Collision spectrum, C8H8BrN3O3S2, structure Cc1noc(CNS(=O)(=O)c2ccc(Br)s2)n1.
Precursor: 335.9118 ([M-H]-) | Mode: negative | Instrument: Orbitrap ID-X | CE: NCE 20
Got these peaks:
41.9980: 100.0 | 61.9877: 37.8 | 64.9697: 5.1 = HO2S- | 80.9798: 2.4 = C4HS- | 150.9964: 2.1 | 160.9058: 7.0 = C4H2BrS- | 173.9970: 2.3 = C4H4N3O3S- | 224.8681: 9.1 = C4H2BrO2S2- | 255.9851: 6.8 = C8H6N3O3S2- | 335.9115: 96.8 = C8H7BrN3O3S2-
